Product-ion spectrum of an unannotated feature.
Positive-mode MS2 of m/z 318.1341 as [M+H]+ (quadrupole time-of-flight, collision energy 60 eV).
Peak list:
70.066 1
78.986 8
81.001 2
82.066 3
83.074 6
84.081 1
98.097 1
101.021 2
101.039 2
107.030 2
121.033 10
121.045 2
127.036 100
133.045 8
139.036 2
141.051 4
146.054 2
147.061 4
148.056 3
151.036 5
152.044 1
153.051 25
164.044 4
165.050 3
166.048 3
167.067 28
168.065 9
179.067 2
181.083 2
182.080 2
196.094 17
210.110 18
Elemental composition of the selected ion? C15H22F2NO2S+. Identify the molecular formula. C15H21F2NO2S. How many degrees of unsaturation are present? 5. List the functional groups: tertiary amine; benzene ring; piperidine; aryl fluoride. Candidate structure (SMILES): O=S(C)(=O)CCCN1CCCC(c2cc(F)ccc2F)C1.
